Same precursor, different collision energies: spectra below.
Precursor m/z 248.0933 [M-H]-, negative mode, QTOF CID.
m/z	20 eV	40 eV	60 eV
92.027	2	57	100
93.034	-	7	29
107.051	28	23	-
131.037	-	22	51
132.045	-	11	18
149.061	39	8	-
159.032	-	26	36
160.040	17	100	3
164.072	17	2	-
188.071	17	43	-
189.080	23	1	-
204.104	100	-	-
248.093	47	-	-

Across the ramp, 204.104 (C12H14NO2-) is the base peak at the low end and 92.027 (C6H4O-) at the high end.
1. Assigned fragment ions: 204.104 C12H14NO2-; 189.080 C11H11NO2-; 188.071 C11H10NO2-; 164.072 C9H10NO2-; 160.040 C9H6NO2-; 159.032 C9H5NO2-; 149.061 C9H9O2-; 132.045 C8H6NO-
2. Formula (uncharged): C13H15NO4
3. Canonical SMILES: COc1cccc(C(=O)N(CC(=O)O)C2CC2)c1
